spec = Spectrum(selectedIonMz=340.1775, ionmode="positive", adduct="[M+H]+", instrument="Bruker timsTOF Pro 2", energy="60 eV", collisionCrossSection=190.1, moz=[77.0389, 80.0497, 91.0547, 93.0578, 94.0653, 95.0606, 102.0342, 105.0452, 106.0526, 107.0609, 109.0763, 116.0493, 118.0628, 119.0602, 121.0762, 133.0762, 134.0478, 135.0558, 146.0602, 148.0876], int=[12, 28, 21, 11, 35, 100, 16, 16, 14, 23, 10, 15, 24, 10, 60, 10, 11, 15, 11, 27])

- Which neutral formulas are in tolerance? C18H21N5O2 (+2.1 ppm), C13H27FN3O4P (-6.2 ppm), C14H27ClFN3O3 (-6.7 ppm); 33 CHNOPSFCl formulas within 10 ppm
- What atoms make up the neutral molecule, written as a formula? C18H21N5O2
- Assigned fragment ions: 121.0762 C7H9N2+, 95.0606 C5H7N2+, 94.0653 C6H8N+
- Proposed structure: Cn1cc(C2CN(CCOc3cccc(C#N)c3)CC2C(N)=O)cn1
